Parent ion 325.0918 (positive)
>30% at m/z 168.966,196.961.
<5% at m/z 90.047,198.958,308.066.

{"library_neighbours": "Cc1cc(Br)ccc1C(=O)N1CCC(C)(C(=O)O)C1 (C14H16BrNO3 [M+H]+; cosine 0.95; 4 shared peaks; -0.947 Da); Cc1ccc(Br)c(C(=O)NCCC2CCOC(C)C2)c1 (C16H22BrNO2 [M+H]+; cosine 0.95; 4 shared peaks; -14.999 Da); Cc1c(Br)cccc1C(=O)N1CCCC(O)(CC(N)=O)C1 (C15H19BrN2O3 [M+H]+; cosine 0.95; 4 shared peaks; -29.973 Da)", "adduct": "[M+H]+", "formula": "C15H21BrN2O", "smiles": "Cc1c(Br)cccc1C(=O)N1CCCC(C(C)N)C1", "name": "1-[1-(3-bromo-2-methylbenzoyl)piperidin-3-yl]ethan-1-amine", "instrument": "Bruker timsTOF Pro 2", "collision_energy": "40 eV"}
